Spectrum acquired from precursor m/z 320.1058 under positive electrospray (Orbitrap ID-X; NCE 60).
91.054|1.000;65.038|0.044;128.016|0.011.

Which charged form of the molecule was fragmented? [M+H]+. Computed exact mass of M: 319.0991. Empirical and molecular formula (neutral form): C15H17N3O3S. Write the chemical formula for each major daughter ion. 91.054 C7H7+, 65.038 C5H5+. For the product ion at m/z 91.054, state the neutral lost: C8H11N3O3S. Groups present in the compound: amide, imide, urea, thioether, benzene ring. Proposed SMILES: O=C(CN1C(=O)NC2(CCSC2)C1=O)NCc1ccccc1.
